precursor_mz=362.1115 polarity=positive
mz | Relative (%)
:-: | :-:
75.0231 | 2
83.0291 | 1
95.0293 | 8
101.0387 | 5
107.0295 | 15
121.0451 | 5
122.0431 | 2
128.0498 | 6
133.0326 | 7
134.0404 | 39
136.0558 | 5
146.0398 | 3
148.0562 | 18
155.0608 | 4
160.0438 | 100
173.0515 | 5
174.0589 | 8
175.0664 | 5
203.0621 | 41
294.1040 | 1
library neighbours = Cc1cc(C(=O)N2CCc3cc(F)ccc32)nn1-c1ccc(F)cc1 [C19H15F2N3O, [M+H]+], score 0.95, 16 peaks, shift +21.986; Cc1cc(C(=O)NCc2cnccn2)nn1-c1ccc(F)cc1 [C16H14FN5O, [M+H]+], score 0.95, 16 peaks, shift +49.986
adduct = [M+H]+
candidate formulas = C18H14F3N3O2 (+1.1 ppm), C11H11F4N9O (+5.4 ppm), C15H18F3N3O2S (-8.2 ppm); 101 CHNOPSFCl formulas within 10 ppm
formula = C18H14F3N3O2
groups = amide, benzene ring, pyrazole, aryl fluoride
smiles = Cc1cc(C(=O)Nc2ccc(OC(F)F)cc2)nn1-c1ccc(F)cc1
instrument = Bruker timsTOF Pro 2
collision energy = 60 eV
ccs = 187.8
